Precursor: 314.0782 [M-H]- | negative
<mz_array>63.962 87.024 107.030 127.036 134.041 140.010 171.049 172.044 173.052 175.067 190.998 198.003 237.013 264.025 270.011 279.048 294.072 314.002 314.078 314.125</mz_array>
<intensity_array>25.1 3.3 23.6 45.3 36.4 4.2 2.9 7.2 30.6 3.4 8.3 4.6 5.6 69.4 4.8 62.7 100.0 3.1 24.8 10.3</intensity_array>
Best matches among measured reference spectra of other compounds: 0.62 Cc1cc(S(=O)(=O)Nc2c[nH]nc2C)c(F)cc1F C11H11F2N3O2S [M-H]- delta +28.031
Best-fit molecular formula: C13H15F2N3O2S
NEUTRAL_LOSSES: FH (hydrogen fluoride) to 294.072
Proposed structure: c1(S(=O)(=O)Nc2cn(C)nc2CC)cc(C)c(F)cc1F
Identify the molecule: N-(3-ethyl-1-methyl-1H-pyrazol-4-yl)-2,4-difluoro-5-methylbenzene-1-sulfonamide
MS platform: Orbitrap ID-X, MSn scans merged into one pseudo-MS2
Which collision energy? stepped or merged NCE 20/30/40/60
